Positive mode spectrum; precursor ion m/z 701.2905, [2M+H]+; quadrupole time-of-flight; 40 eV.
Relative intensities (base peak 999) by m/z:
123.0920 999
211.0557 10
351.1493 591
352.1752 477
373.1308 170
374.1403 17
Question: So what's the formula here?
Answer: C16H22N4O3S
Question: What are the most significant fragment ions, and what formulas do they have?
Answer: 123.0920 C7H11N2+
Question: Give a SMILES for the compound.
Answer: [nH]1c(SC)nc(C)c(CCC(=O)OCCc2c(C)n[nH]c2C)c1=O
